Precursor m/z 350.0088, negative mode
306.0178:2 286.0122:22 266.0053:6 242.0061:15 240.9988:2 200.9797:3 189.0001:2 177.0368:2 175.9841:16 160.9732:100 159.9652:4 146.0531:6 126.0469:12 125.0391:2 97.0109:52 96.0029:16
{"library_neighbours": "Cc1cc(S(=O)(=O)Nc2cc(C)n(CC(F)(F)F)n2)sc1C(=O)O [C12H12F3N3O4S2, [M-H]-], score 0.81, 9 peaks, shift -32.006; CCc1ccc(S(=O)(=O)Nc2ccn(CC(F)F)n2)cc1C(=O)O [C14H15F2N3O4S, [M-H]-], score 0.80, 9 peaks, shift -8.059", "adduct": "[M-H]-", "neutral_mass": "351.0159", "formula": "C11H11F2N3O4S2", "smiles": "O=S(=O)(Nc1ccn(CC(F)F)n1)c1cc(C(=O)O)sc1C", "instrument": "Bruker timsTOF Pro 2", "collision_energy": "40 eV", "ccs": "185.1"}
